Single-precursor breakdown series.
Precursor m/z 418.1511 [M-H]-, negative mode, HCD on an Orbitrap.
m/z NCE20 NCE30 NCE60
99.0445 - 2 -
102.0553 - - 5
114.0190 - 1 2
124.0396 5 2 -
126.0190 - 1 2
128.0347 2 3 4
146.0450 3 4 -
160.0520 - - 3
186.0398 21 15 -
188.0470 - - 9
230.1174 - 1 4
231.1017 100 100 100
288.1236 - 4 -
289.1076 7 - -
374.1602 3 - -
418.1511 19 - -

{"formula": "C21H25NO8", "smiles": "CCCCc1cc(=O)oc2c(C)c(OCC(=O)NC(CCC(=O)O)C(=O)O)ccc12", "name": "EiM07-16978"}
